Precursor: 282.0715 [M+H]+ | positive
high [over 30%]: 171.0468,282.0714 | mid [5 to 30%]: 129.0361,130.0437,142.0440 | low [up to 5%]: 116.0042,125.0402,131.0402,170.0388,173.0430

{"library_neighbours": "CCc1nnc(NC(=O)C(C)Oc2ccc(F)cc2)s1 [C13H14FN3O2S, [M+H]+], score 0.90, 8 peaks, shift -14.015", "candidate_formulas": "C6H11F4N3O5 (+2.6 ppm), C12H12FN3O2S (+2.8 ppm), C5H15ClF2N5O2P (+7.9 ppm); 38 CHNOPSFCl formulas within 10 ppm", "formula": "C12H12FN3O2S", "smiles": "CCc1nnc(NC(=O)COc2ccc(F)cc2)s1", "instrument": "Bruker timsTOF Pro 2", "collision_energy": "20 eV", "ccs": "164.6"}
